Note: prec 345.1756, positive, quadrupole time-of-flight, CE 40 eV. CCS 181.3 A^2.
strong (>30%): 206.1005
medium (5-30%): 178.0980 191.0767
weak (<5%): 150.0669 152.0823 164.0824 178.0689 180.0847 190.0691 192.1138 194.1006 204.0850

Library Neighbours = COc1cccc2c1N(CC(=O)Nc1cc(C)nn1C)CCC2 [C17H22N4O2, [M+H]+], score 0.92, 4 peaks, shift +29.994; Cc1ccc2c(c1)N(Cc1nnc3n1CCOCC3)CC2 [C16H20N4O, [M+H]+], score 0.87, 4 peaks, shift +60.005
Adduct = [M+H]+
Neutral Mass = 344.1671
Formula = C18H24N4OS
Fragments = 206.1005 C12H16NS+; 191.0767 C11H13NS+; 180.0847 C10H14NS+; 178.0980 C9H12N3O+; 178.0689 C10H12NS+
Smiles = CCOc1nccnc1N1CCCC(c2nc3c(s2)CCCC3)C1
